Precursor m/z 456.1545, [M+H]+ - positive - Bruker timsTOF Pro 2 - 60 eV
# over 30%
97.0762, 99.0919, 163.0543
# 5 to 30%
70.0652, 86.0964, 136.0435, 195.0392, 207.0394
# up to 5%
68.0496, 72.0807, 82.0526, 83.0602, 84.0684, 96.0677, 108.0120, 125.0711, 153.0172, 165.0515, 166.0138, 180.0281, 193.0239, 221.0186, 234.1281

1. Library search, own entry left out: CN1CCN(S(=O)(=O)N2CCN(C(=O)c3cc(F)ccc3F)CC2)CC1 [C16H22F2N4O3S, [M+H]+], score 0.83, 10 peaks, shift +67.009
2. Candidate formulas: C21H22ClN7O3 (-0.1 ppm), C27H22FN3OS (+1.0 ppm), C13H26ClN9O5S (+1.3 ppm), C19H26FN5O3S2 (+2.4 ppm), C22H22F5N3S (+3.9 ppm); 257 CHNOPSFCl formulas within 10 ppm
3. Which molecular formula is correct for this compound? C19H26FN5O3S2
4. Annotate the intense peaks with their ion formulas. 99.0919 C5H11N2+, 97.0762 C5H9N2+, 86.0964 C5H12N+
5. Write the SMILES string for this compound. CCN(CC)S(=O)(=O)N1CCN(CC(=O)Nc2nc(-c3ccc(F)cc3)cs2)CC1
